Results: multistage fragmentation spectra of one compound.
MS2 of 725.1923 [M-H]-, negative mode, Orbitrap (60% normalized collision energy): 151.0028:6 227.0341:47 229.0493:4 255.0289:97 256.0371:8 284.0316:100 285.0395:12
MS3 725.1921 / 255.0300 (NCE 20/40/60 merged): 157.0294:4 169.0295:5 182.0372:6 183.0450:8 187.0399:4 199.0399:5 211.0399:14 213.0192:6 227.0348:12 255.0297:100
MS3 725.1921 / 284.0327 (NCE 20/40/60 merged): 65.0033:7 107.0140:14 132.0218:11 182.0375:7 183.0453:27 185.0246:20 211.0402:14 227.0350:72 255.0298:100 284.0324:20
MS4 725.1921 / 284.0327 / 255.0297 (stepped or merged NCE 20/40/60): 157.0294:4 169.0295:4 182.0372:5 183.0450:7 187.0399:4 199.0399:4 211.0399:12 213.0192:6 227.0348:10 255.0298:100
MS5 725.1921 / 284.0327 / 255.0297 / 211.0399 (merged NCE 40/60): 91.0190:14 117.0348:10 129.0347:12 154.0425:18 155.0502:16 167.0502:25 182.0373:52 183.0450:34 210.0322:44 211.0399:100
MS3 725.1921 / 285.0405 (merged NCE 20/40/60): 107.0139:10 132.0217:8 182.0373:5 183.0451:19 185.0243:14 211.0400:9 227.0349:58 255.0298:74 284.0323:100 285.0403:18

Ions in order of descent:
C32H37O19-, minus C18H30O14 gives C14H7O5-
C32H37O19-, minus C17H29O13 gives C15H8O6-, minus CHO gives C14H7O5-, minus CO2 gives C13H7O3-
C32H37O19-, minus C17H28O13 gives C15H9O6-
Predicted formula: C32H38O19
Any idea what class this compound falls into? Phenylpropanoids and polyketides > Flavonoids
Which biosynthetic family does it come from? Shikimates and Phenylpropanoids / Flavonoids / Flavonols
Best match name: Camelliaside B
SMILES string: CC1OC(OCC2OC(Oc3c(-c4ccc(O)cc4)oc4cc(O)cc(O)c4c3=O)C(OC3OCC(O)C(O)C3O)C(O)C2O)C(O)C(O)C1O
Family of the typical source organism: Fabaceae
